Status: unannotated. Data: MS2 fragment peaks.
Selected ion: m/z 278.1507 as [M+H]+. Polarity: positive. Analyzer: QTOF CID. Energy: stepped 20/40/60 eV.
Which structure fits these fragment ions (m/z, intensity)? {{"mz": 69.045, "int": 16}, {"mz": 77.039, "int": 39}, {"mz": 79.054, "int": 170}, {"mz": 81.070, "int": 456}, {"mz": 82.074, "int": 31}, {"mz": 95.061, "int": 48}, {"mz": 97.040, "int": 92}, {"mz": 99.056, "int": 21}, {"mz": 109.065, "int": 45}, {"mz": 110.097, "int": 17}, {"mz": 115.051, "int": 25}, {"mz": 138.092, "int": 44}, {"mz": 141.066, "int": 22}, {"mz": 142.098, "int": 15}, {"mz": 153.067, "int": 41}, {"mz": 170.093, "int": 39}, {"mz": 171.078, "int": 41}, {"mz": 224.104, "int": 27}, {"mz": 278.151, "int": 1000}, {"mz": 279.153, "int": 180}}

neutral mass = 277.1426
precursor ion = C14H20N3O3+
fragments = 170.093 C7H12N3O2+, 153.067 C7H9N2O2+, 138.092 C8H12NO+, 109.065 C7H9O+, 97.040 C4H5N2O+, 95.061 C5H7N2+, 81.070 C6H9+, 79.054 C6H7+
formula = C14H19N3O3
rdbe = 7
groups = amide
smiles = Cc1noc(COC2CN(C(=O)C3CC=CCC3)C2)n1
